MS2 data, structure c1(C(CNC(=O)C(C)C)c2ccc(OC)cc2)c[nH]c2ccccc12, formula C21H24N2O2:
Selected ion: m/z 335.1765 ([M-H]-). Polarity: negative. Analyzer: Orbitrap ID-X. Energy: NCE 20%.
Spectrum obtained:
s [above 30% of base peak]: 335.1743. m [5-30%]: 86.0603, 220.0753. w [below 5%]: 235.0984, 250.0856.
